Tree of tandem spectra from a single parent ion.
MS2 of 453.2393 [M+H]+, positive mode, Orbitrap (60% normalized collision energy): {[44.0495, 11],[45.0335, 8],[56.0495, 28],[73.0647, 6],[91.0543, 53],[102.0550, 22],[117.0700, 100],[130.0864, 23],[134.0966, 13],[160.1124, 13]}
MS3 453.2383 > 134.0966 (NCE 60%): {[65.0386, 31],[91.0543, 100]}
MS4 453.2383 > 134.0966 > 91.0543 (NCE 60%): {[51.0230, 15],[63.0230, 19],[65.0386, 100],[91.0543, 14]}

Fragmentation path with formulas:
C26H33N2O5+ -(C17H21NO5)-> C9H12N+ -(C2H5N)-> C7H7+
{"formula": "C26H32N2O5", "class": "Peptidomimetics / Peptoid-peptide hybrids", "name": "Delapril", "smiles": "CCOC(=O)C(CCc1ccccc1)NC(C)C(=O)N(CC(=O)O)C1Cc2ccccc2C1"}
